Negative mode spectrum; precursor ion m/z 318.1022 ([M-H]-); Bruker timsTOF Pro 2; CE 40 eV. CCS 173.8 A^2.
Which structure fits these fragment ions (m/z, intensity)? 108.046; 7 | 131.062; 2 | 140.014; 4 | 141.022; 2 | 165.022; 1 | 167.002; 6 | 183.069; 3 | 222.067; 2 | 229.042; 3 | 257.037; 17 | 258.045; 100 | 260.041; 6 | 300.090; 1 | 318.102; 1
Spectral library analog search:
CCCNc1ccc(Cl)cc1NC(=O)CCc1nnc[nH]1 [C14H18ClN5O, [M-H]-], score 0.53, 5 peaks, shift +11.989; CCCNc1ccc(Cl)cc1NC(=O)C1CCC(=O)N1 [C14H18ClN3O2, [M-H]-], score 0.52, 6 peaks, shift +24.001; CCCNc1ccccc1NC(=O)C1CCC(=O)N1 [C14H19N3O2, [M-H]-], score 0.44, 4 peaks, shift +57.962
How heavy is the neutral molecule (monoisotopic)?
319.1088
Formulas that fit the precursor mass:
C16H18ClN3O2 (+2.3 ppm), C11H19Cl2N7 (+4.9 ppm), C11H18ClF4N3O (+6.3 ppm); 55 CHNOPSFCl formulas within 10 ppm
Molecular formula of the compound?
C16H18ClN3O2
Formula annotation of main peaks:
258.045 C13H9ClN3O-; 183.069 C9H12ClN2-; 167.002 C7H4ClN2O-; 108.046 C6H6NO-
Notes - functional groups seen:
amide; aniline nitrogen; benzene ring; pyridine; aryl chloride
Report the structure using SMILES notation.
Cc1ccc(C(=O)Nc2cccc(Cl)c2NC(C)C)c(=O)[nH]1
